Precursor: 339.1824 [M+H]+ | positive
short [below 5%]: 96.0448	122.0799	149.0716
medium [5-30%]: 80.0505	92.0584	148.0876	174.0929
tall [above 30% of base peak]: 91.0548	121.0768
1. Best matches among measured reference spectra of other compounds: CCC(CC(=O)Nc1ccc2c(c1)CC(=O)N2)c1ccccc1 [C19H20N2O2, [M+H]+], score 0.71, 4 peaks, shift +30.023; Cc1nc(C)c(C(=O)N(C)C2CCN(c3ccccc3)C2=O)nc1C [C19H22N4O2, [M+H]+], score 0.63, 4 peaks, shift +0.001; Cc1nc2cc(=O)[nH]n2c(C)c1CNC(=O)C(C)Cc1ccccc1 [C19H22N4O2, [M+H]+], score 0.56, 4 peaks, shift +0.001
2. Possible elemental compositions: C19H22N4O2 (+2.5 ppm), C11H23F5N4O2 (+3.0 ppm), C14H28FN2O4P (-5.8 ppm), C15H28ClFN2O3 (-6.3 ppm), C12H27FN6S2 (+8.5 ppm); 38 CHNOPSFCl formulas within 10 ppm
3. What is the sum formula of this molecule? C19H22N4O2
4. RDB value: 11
5. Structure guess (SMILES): Cc1nc(C)c(C(=O)NC2CCN(Cc3ccccc3)C2=O)nc1C
6. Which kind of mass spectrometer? Bruker timsTOF Pro 2
7. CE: 40 eV
8. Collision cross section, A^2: 185.8
